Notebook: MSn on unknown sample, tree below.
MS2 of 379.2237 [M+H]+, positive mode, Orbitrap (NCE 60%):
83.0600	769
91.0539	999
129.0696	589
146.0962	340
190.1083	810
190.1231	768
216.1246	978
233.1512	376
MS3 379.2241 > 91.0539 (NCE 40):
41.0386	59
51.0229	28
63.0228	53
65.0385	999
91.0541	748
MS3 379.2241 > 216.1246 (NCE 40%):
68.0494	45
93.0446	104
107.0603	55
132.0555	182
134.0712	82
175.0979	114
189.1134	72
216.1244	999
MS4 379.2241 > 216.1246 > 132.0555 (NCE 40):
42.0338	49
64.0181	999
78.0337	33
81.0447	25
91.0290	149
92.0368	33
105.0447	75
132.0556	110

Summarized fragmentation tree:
C21H27N6O+ -(C14H20N6O)-> C7H7+
C21H27N6O+ -(C10H13NO)-> C11H14N5+ -(C4H8N2)-> C7H6N3+
Which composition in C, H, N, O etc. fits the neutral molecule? C21H26N6O
Assigned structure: Cc1nc(NCCNC(=O)CCCc2ccccc2)cc(-n2ccnc2C)n1
